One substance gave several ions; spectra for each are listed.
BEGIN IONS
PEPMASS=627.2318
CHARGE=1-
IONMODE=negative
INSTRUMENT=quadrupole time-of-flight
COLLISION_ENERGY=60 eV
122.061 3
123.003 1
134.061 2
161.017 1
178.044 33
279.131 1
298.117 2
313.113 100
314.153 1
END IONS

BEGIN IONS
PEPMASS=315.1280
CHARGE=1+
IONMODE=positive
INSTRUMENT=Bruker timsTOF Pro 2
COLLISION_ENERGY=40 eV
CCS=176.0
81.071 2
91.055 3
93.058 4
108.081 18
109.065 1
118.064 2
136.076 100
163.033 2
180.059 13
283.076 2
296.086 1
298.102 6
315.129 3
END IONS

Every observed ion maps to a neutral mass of 314.1195 from 627.2318 as [2M-H]-; 314.1207 from 315.1280 as [M+H]+.
{"formula": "C16H18N4OS", "fragments": "from the [2M-H]- precursor, 313.113 C16H17N4OS-, 178.044 C8H8N3S-", "smiles": "Cc1c(CNc2nc(CC)nc3sccc23)[nH]cc(C)c1=O"}
